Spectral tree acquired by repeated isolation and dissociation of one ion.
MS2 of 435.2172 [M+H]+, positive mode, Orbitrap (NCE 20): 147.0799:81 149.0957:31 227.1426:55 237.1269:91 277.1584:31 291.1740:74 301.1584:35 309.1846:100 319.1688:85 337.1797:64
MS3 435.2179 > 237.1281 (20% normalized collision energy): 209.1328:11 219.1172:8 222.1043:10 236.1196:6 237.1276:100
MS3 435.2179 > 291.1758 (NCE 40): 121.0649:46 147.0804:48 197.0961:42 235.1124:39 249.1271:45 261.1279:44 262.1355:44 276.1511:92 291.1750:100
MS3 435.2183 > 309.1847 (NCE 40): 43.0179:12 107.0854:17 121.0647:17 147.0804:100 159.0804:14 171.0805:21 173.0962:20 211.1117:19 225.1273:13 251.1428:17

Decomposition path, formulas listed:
C24H32FO6+ -(C10H14O4)-> C14H18FO2+
C24H32FO6+ -(C6H8O4)-> C18H24FO2+
C24H32FO6+ -(C3H7FO4)-> C21H25O2+
{"formula": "C24H31FO6", "class": "Lipids and lipid-like molecules > Steroids and steroid derivatives > Pregnane steroids", "smiles": "CC(=O)OCC(=O)C1(O)C(C)CC2C3CCC4=CC(=O)C=CC4(C)C3(F)C(O)CC21C", "name": "Dexamethasone acetate"}
